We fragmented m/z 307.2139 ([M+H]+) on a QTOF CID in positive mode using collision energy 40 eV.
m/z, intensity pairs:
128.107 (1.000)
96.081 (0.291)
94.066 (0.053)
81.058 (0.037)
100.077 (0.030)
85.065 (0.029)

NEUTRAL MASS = 306.2056
PRECURSOR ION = C16H27N4O2+
FRAGMENTS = 128.107 C7H14NO+; 100.077 C5H10NO+; 96.081 C6H10N+; 94.066 C6H8N+; 81.058 C5H7N+
FORMULA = C16H26N4O2
RDBE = 6
GROUPS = amide; methoxy; tertiary amine; pyridine; pyrrolidine
SMILES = COC1CC(CN(C)CC(=O)NCc2cccnc2)N(C)C1
